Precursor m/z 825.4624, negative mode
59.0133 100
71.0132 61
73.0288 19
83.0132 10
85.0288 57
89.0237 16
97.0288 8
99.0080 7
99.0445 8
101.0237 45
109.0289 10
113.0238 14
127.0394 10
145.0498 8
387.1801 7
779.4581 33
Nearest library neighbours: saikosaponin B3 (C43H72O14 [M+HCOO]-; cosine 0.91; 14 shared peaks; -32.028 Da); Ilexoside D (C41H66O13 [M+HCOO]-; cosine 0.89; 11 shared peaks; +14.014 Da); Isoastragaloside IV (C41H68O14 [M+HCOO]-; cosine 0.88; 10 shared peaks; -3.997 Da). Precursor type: [M+HCOO]-. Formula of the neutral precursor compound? C42H68O13. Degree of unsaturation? 9. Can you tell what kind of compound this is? Lipids and lipid-like molecules > Prenol lipids. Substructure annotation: alcohol, glycoside. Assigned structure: CC1OC(OC2CCC3(C)C(CCC4(C)C3C=CC3=C5CC(C)(C)CCC5(CO)C(O)CC34C)C2(C)CO)C(O)C(OC2OC(CO)C(O)C(O)C2O)C1O. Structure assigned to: saikosaponin B. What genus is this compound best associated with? Bupleurum. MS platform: Orbitrap ID-X, MSn scans merged into one pseudo-MS2. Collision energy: stepped or merged NCE 15/20/40/60.
